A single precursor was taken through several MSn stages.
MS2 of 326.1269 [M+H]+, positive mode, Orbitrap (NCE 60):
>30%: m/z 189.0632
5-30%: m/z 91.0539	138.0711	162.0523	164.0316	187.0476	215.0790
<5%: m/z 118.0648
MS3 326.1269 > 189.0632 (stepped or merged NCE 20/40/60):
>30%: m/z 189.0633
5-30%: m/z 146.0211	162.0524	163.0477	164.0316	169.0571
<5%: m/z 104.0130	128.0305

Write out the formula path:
C16H16F4N3+ -(C8H8FN)-> C8H8F3N2+
Question: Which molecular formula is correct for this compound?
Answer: C16H15F4N3
Question: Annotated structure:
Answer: Fc1ccccc1N1CCN(c2cc(C(F)(F)F)ccn2)CC1
Question: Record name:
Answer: 1-(2-fluorophenyl)-4-[4-(trifluoromethyl)pyridin-2-yl]piperazine
